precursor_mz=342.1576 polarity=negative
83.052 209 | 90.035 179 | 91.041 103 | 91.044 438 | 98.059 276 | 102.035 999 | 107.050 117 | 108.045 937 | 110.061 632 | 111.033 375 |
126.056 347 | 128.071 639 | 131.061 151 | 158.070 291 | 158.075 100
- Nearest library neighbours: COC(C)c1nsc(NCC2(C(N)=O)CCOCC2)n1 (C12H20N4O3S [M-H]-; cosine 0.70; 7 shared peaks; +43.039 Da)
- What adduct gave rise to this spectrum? [M-H]-
- From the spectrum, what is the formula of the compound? C17H21N5O3
- Precursor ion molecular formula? C17H20N5O3-
- Neutral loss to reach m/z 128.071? C11H10N4O
- In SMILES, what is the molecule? Cc1nn(-c2ccccc2)nc1C(=O)NCC1(C(N)=O)CCOCC1
- Which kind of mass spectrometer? Bruker timsTOF Pro 2
- Energy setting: 60 eV
- Collision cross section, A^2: 187.9
